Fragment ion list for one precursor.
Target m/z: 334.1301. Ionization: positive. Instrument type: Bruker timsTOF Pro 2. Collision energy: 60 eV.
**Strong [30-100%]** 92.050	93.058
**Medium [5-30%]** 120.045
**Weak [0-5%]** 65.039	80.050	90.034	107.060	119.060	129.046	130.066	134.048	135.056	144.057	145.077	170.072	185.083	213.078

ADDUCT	[M+H]+
NEUTRAL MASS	333.1226
PRECURSOR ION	C18H16N5O2+
FRAGMENTS	93.058 C6H7N+; 92.050 C6H6N+
FORMULA	C18H15N5O2
RDBE	14
GROUPS	benzene ring, pyridine, imidazole
SMILES	Cc1cnccc1-c1nc(-c2cccc(-n3c(C)c[nH]c3=O)c2)no1
NAME	5-methyl-1-{3-[5-(3-methylpyridin-4-yl)-1,2,4-oxadiazol-3-yl]phenyl}-2,3-dihydro-1H-imidazol-2-one
